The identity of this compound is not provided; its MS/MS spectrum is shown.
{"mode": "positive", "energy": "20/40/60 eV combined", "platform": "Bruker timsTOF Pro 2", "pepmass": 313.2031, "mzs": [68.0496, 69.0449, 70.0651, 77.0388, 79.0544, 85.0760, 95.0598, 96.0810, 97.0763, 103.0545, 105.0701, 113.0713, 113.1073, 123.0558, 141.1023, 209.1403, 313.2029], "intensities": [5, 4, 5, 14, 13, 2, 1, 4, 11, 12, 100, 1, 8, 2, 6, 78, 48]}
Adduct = [M+H]+
Formula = C18H24N4O
Smiles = CC(c1ccccc1)N1CCC(NC(=O)C(C)n2ccnc2)C1
